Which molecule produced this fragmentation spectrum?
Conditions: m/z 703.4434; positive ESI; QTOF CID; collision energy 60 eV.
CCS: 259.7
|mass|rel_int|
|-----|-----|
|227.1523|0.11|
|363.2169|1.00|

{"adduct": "[2M+Na]+", "formula": "C20H28N4O", "smiles": "C1CCN(Cc2ccccc2C)CCN1C(=O)Cn1nc(C)cc1C"}
